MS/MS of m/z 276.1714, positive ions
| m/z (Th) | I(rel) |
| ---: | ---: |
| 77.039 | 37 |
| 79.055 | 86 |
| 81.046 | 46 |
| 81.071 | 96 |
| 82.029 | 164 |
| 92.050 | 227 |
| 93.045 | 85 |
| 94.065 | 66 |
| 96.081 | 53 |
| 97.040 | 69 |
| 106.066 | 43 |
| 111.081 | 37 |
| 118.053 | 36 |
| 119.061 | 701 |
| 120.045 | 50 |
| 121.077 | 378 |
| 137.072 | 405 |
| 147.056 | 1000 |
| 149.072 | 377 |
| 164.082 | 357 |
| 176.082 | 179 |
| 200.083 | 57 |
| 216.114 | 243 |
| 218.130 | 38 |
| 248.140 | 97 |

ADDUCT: [M+H]+
FORMULA: C15H21N3O2
FRAGMENTS: 147.056 C8H7N2O+, 121.077 C7H9N2+, 119.061 C7H7N2+
GROUPS: amide; methoxy; pyrimidine
SMILES: COCC1(CNC(=O)c2cnc(C3CC3)nc2)CCC1
INSTRUMENT: Bruker timsTOF Pro 2
COLLISION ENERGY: 40 eV
CCS: 172.3
